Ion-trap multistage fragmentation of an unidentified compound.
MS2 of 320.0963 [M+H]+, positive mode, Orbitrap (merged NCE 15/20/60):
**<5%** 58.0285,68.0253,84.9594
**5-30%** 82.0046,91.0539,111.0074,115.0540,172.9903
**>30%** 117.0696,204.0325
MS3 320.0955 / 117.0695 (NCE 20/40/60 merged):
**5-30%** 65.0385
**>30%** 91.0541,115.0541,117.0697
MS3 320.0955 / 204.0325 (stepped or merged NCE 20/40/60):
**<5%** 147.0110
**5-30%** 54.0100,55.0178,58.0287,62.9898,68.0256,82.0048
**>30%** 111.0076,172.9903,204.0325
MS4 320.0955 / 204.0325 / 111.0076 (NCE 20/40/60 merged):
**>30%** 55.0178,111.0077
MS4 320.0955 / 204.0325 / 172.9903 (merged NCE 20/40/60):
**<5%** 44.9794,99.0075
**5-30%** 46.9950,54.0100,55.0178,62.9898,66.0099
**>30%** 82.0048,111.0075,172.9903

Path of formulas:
C16H18NO4S+, minus C7H9NO4S gives C9H9+
C16H18NO4S+, minus C9H8 gives C7H10NO4S+, minus CH5N gives C6H5O4S+
What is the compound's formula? C16H17NO4S. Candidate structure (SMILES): CN(C(=O)c1ccc(S(C)(=O)=O)o1)C1CCc2ccccc21.
